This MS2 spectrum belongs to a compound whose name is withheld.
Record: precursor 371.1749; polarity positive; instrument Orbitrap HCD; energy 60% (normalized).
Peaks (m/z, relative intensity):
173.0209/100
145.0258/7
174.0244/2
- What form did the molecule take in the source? [M+H-H2O]+
- Elemental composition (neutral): C17H24BF3N2O4
- Proposed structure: C(F)(F)(F)c1ccccc1C(=O)NC(C)(C)C(=O)NC(CC(C)C)B(O)O
